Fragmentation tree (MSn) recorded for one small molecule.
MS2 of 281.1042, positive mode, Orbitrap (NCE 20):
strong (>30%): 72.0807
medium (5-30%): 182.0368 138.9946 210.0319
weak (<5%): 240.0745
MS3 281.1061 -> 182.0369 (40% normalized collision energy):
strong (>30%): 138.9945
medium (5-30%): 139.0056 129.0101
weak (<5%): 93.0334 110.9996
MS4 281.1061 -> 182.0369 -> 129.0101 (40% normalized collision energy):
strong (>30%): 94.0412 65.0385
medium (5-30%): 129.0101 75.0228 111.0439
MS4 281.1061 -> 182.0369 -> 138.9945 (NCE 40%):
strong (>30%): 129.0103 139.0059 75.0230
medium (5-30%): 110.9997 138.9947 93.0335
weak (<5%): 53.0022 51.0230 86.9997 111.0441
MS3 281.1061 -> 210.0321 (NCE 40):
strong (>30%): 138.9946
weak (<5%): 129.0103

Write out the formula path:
C14H18ClN2O2+ -(C5H9NO)-> C9H9ClNO+ -(C3H3N)-> C6H6ClO+
C14H18ClN2O2+ -(C5H9NO)-> C9H9ClNO+ -(C2H5N)-> C7H4ClO+
C14H18ClN2O2+ -(C4H9N)-> C10H9ClNO2+
What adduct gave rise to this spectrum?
[M+H]+
Which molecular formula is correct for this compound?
C14H17ClN2O2
Elucidated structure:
CC(NC(=O)c1ccc(Cl)cc1)C(=O)N1CCCC1
